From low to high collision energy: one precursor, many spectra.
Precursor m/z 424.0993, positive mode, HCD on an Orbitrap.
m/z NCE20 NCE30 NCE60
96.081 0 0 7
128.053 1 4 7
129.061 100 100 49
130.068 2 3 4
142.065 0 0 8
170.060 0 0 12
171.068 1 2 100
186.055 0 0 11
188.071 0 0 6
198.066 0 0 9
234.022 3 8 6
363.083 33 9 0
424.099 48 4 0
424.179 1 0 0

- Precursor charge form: [M+H]+
- Candidate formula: C18H21N3O5S2
- Write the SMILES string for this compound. CC1(C)SCCN(S(=O)(=O)c2ccc(Oc3ccncc3)cc2)C1C(=O)NO
- Which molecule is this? Prinomastat
